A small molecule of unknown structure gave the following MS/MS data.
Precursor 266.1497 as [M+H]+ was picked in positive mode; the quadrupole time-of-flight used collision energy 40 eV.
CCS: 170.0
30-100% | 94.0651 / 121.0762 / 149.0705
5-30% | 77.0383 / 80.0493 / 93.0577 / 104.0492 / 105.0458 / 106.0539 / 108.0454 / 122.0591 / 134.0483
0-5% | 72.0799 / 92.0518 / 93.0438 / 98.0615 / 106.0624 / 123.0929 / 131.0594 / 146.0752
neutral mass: 265.1426
precursor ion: C13H20N3O3+
fragments: 149.0705 C8H9N2O+, 134.0483 C7H6N2O+, 121.0762 C7H9N2+, 108.0454 C6H6NO+, 106.0539 C6H6N2+, 94.0651 C6H8N+, 93.0577 C6H7N+, 80.0493 C5H6N+
formula: C13H19N3O3
rdbe: 6
groups: amide, alcohol, pyrazole
smiles: CN(C(=O)C1CC1c1cnn(C)c1)C1COCC1O
